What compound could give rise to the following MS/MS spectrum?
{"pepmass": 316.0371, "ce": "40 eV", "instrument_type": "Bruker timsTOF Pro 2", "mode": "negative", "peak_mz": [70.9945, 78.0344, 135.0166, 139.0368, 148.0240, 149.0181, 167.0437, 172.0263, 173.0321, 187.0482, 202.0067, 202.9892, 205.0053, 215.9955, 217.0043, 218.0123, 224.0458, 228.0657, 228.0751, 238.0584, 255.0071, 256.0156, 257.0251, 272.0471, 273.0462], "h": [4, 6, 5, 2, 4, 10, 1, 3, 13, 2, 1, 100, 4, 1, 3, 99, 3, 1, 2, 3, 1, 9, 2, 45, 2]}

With [M-H]- as the ion type, we get M = 316.0371 + 1.0073 = 317.0444.
Mass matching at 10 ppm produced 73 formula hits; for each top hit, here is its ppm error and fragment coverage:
C10H7N9O2S +0.1 ppm, 99%
C12H10F3N3O2S -0.6 ppm, 99%
C9H11F4N3O3S -4.3 ppm, 99%
C9H11N5O6S +4.3 ppm, 99%
C13H11F3NO3P +4.8 ppm, 99%
Explained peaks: C12H10F3N3O2S ties C10H7N9O2S. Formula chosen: C12H10F3N3O2S (-0.6 ppm, RDBE 8).
Consistent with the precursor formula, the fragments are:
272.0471 C11H9F3N3S-, loss of carbon dioxide (CO2)
256.0156 C10H5F3N3S-, loss of C2H4O2
173.0321 C7H4F3N2-, loss of C5H5NO2S
135.0166 C4H2F3N2-, loss of C8H7NO2S
Proposed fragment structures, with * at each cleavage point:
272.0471 *c1nc(C=Cc2cc(C(F)(F)F)nn2C)sc1C
173.0321 *C=Cc1cc(C(F)(F)F)nn1C
135.0166 *c1cc(C(F)(F)F)nn1*
Note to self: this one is Cc1sc(C=Cc2cc(C(F)(F)F)nn2C)nc1C(=O)O, C12H10F3N3O2S.
